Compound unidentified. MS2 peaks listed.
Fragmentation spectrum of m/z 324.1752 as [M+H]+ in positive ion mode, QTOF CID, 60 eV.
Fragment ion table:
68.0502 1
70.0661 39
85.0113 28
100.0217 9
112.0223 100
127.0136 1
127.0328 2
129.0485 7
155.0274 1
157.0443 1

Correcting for [M+H]+, the parent compound comes out at 324.1752 - 1.0073 = 323.1679 Da.
Elemental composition C16H25N3O2S (+3.6 ppm, RDBE 6), picked from 27 formulas within 10 ppm.
Here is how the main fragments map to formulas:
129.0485 C5H9N2S+, loss of C11H17NO2
112.0223 C5H6NS+, loss of C11H20N2O2
100.0217 C4H6NS+, loss of C12H20N2O2
70.0661 C4H8N+, loss of C12H18N2O2S; pyrrolinium (proline/pyrrolidine immonium)
Observed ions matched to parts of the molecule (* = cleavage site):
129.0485 *NCc1scnc1C
112.0223 *Cc1scnc1C
100.0217 *c1scnc1C
70.0661 *C1CCCN1*
Compound: Cc1ncsc1CNC(=O)C1CCCN1C(=O)CC(C)(C)C; Formula: C16H25N3O2S
